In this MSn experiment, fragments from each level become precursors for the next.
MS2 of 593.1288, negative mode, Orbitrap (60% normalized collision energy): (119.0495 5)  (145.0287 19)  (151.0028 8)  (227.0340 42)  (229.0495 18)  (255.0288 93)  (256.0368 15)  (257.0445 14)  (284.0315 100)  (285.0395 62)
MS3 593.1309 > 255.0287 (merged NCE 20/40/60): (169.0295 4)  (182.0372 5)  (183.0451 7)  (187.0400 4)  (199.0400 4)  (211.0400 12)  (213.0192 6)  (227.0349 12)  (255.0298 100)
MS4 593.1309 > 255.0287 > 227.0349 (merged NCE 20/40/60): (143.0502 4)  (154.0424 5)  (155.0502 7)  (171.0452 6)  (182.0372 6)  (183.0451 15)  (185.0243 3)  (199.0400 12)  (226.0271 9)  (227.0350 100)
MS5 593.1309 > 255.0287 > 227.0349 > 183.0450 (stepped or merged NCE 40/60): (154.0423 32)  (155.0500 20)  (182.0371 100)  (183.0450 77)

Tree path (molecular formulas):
C30H25O13- -(C16H18O8)-> C14H7O5- -(CO)-> C13H7O4- -(CO2)-> C12H7O2-
Which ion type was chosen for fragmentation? [M-H]-. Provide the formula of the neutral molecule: C30H26O13. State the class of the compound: Flavonoids / Flavonoid glycosides. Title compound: Tiliroside. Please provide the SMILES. C1(O)C(O)C(COC(=O)C=Cc2ccc(O)cc2)OC(Oc2c(-c3ccc(O)cc3)oc3cc(O)cc(O)c3c2=O)C1O. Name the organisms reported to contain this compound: Quercus ilex, Phlomoides spectabilis, Pteridium aquilinum, Platanus orientalis, among others.
